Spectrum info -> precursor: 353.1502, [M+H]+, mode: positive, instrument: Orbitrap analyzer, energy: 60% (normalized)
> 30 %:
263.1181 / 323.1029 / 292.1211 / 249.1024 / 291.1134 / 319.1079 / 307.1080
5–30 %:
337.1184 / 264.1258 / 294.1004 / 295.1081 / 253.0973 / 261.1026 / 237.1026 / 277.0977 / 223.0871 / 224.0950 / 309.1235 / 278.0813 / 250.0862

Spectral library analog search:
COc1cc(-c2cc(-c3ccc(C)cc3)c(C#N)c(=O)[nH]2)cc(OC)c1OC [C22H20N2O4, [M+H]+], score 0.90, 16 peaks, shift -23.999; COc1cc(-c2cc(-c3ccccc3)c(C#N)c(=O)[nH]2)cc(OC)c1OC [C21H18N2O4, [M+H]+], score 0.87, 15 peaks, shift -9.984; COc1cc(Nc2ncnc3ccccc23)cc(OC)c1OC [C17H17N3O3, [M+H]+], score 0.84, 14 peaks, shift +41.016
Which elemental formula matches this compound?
C20H20N2O4
Which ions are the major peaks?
337.1184 C19H17N2O4+; 323.1029 C18H15N2O4+; 319.1079 C19H15N2O3+; 307.1080 C18H15N2O3+; 292.1211 C18H16N2O2+; 291.1134 C18H15N2O2+; 264.1258 C17H16N2O+; 263.1181 C17H15N2O+
Compound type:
Phenylpyridines
Detected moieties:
phenol; methoxy; benzene ring; pyridine
Proposed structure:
COc1cc(-c2cc(-c3cccc(O)c3)cnc2N)cc(OC)c1OC
